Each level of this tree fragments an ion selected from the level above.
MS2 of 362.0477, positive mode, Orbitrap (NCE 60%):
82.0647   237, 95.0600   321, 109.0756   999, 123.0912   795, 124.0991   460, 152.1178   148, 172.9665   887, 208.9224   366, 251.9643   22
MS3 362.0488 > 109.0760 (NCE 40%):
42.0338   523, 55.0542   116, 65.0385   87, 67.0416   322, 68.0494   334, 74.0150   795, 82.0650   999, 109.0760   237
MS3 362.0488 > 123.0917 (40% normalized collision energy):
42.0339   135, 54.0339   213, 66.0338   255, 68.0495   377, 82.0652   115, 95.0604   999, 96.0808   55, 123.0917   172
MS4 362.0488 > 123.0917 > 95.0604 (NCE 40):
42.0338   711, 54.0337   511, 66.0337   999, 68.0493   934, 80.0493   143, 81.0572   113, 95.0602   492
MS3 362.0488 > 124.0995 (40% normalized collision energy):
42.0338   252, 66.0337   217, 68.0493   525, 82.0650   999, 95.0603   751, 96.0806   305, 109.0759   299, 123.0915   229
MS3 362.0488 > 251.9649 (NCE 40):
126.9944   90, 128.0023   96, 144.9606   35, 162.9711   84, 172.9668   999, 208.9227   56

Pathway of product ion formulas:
C14H18Cl2N3O2S+ -(C8H9Cl2NO2S)-> C6H9N2+
C14H18Cl2N3O2S+ -(C7H7Cl2NO2S)-> C7H11N2+ -(C2H4)-> C5H7N2+
C14H18Cl2N3O2S+ -(C7H6Cl2NO2S)-> C7H12N2+
C14H18Cl2N3O2S+ -(C6H10N2)-> C8H8Cl2NO2S+
Anyone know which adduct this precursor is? [M+H]+
What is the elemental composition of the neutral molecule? C14H17Cl2N3O2S
SMILES: CCn1ncc(CN(C)S(=O)(=O)c2cc(Cl)ccc2Cl)c1C
